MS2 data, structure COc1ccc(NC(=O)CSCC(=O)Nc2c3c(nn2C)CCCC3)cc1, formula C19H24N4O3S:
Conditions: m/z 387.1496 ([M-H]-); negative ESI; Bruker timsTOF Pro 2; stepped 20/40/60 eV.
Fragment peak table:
387.148 69
353.161 47
236.039 3
222.070 100
194.076 7
194.028 34
192.115 4
188.083 5
179.005 11
161.048 3
150.104 47
146.025 20
135.080 13
134.025 8
107.037 3
72.976 4
